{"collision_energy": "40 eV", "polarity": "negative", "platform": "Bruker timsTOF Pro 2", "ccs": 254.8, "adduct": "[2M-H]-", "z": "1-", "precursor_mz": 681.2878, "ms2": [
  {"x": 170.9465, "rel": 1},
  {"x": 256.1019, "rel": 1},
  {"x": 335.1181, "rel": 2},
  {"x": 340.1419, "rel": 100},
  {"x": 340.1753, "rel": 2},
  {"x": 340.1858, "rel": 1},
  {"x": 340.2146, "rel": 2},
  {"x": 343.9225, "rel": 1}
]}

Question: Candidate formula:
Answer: C17H19N5O3
Question: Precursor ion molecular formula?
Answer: C34H37N10O6-
Question: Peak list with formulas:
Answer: 340.1419 C17H18N5O3-
